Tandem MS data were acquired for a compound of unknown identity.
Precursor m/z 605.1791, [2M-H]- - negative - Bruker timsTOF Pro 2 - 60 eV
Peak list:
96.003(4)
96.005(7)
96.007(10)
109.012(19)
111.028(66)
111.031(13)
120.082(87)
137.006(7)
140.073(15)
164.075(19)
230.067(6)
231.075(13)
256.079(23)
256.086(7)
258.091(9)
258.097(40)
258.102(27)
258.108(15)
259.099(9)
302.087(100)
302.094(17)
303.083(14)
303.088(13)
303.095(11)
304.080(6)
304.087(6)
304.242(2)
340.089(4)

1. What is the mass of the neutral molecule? 303.0929
2. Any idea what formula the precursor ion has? C32H33N2O6S2-
3. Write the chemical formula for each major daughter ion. 302.087 C16H16NO3S-, 120.082 C8H10N-, 111.028 C6H7S-
4. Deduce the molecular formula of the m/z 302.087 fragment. C16H16NO3S-
5. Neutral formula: C16H17NO3S
6. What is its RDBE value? 9
7. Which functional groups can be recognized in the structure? carboxylic acid, amide, benzene ring, thiophene
8. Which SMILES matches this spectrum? O=C(O)CCc1ccc(NC(=O)CCc2ccsc2)cc1
